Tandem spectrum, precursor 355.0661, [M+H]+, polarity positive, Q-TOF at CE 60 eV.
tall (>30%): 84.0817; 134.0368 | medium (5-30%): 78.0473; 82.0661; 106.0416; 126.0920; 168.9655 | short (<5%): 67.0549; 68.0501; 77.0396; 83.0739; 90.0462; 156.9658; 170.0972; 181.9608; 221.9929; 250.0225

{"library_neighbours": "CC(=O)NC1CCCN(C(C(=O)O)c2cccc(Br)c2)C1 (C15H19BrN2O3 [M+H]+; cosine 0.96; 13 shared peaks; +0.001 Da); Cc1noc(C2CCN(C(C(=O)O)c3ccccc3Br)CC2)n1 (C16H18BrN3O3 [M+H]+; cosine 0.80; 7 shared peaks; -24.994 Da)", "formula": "C15H19BrN2O3", "smiles": "CC(=O)NC1CCCN(C(C(=O)O)c2ccccc2Br)C1"}
